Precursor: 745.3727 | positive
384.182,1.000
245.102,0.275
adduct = [2M+Na]+
neutral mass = 361.1914
formula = C18H24FN5O2
precursor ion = C36H48F2N10NaO4+
instrument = Bruker timsTOF Pro 2
collision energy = 60 eV
ccs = 265.8
